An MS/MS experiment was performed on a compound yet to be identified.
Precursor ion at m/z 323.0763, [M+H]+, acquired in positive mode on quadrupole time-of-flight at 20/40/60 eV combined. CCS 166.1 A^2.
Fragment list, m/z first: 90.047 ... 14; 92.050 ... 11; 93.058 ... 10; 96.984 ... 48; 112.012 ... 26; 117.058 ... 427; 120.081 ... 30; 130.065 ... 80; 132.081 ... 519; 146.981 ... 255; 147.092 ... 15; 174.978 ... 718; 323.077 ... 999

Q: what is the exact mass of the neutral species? 322.0684
Determine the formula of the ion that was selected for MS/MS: C16H14ClF2N2O+
Fragmentation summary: 174.978 C7H2ClF2O+; 146.981 C6H2ClF2+; 132.081 C9H10N+; 130.065 C9H8N+; 120.081 C8H10N+; 117.058 C8H7N+
Which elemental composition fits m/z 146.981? C6H2ClF2+
How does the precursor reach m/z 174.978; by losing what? C9H12N2
MolecularFormula: C16H13ClF2N2O
RDB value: 10
Groups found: amide; benzene ring; pyridine; pyrrolidine; aryl fluoride; aryl chloride
Proposed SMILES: O=C(c1cc(F)c(F)cc1Cl)N1CCCC1c1ccccn1
